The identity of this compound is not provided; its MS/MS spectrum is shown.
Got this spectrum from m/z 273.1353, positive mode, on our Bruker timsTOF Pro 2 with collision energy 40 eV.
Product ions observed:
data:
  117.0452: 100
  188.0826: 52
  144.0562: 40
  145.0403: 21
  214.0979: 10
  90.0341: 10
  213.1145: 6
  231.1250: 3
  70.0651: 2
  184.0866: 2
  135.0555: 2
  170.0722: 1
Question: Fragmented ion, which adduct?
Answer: [M+H]+
Question: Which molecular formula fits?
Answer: C14H16N4O2
Question: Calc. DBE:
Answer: 9
Question: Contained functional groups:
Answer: amide, nitrile, pyridine, piperazine
Question: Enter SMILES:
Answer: CC(=O)N1CCN(C(=O)c2ccc(C#N)c(C)n2)CC1
